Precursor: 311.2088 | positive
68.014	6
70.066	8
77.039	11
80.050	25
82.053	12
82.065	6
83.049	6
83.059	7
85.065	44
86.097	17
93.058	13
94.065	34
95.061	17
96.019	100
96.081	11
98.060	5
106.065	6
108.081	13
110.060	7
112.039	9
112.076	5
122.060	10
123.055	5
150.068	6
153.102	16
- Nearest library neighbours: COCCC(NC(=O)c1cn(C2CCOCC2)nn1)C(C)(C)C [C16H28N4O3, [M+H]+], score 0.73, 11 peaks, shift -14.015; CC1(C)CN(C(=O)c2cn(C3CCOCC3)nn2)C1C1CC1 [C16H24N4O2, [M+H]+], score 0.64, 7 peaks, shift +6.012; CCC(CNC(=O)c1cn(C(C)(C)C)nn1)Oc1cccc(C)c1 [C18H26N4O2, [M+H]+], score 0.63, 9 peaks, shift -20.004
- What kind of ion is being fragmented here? [M+H]+
- Anyone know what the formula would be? C15H26N4O3
- MS2 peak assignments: 96.019 C3H2N3O+, 94.065 C6H8N+, 85.065 C5H9O+
- Which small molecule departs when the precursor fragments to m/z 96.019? C12H25NO2
- In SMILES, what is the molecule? CCOCC(NC(=O)c1cn(C2CCOCC2)nn1)C(C)C
- Instrument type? Bruker timsTOF Pro 2
- Energy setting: 60 eV
- Collision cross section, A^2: 180.3
